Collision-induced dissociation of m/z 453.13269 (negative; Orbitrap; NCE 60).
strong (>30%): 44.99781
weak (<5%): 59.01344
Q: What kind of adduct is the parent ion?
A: [M+HCOO]-
Q: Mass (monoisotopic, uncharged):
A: 408.1340
Q: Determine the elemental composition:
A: C21H25ClO6
Q: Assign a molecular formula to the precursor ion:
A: C22H26ClO8-
Q: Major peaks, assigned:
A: 59.01344 C2H3O2-
Q: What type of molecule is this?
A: Organooxygen compounds / Carbohydrates and carbohydrate conjugates
Q: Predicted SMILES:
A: CCOc1ccc(Cc2cc(C3OC(CO)C(O)C(O)C3O)ccc2Cl)cc1
Q: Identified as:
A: Dapagliflozin
